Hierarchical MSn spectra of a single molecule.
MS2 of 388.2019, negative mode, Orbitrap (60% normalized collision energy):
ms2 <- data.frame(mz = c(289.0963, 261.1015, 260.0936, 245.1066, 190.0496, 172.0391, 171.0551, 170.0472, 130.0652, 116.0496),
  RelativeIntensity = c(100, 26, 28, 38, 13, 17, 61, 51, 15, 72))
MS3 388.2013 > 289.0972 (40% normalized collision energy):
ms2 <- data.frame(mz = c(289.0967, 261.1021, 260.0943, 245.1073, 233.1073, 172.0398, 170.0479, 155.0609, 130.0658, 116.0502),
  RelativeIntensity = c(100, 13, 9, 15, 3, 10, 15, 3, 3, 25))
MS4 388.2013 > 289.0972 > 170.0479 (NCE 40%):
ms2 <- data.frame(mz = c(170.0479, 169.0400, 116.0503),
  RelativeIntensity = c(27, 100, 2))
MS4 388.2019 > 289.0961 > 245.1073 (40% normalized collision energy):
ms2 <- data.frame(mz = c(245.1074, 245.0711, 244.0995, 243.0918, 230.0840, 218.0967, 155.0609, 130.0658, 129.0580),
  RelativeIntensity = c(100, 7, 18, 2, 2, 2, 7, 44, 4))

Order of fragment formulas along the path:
C24H26N3O2- -(C6H13N)-> C18H13N2O2- -(C8H7O)-> C10H6N2O-
C24H26N3O2- -(C6H13N)-> C18H13N2O2- -(CO2)-> C17H13N2-
- Ionized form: [M-H]-
- Formula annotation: C24H27N3O2
- Suggested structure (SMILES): Cc1cccc(C(=O)Nc2c(C(=O)N3CCC(C)CC3)[nH]c3ccc(C)cc23)c1
